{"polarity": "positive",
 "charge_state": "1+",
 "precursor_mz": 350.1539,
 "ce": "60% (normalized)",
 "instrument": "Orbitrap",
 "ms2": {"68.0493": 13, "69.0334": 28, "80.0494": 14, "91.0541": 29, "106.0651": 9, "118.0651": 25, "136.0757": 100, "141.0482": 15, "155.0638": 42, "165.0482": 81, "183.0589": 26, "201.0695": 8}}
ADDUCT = [M+H]+
NEUTRAL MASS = 349.1460
FORMULA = C17H23N3O3S
FRAGMENTS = 183.0589 C8H11N2OS+; 165.0482 C8H9N2S+; 155.0638 C7H11N2S+; 136.0757 C8H10NO+; 118.0651 C8H8N+; 91.0541 C7H7+; 80.0494 C5H6N+; 69.0334 C4H5O+
SMILES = COC(=O)c1nc(NC(=O)CCCn2cccc2)sc1CC(C)C
